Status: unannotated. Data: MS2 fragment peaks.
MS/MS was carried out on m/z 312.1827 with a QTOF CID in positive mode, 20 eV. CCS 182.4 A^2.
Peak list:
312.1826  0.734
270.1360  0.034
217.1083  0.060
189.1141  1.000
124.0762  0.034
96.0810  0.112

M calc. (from [M+H]+): 312.1827 - 1.0073 = 311.1754 Da
Note: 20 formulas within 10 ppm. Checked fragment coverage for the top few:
C9H23ClFN9 +1.7 ppm, 100%
C17H21N5O +2.6 ppm, 100%
C16H25NO5 +6.9 ppm, 100%
Spectrum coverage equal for C17H21N5O and C16H25NO5. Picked C17H21N5O, +2.6 ppm, RDBE 10.
Which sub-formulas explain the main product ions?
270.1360 C14H16N5O+, loss of C3H6
217.1083 C11H13N4O+, loss of C6H9N
189.1141 C10H13N4+, loss of C7H9NO
96.0810 C6H10N+, loss of C11H12N4O
Candidate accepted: c1cc(-c2noc(C34CCC3CNC4)n2)ncc1N1CCCC1, C17H21N5O.
